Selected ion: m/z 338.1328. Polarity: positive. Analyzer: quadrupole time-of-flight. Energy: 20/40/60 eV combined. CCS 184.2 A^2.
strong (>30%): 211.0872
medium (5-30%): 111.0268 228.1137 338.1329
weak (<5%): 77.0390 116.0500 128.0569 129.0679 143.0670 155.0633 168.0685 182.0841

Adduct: [M+H]+
Fragments: 228.1137 C13H14N3O+, 211.0872 C13H11N2O+, 168.0685 C11H8N2+, 111.0268 C6H7S+, 77.0390 C6H5+
Formula: C19H19N3OS
Rdbe: 12
Smiles: O=C(NCCc1cccs1)c1cc(C2CC2)nn1-c1ccccc1
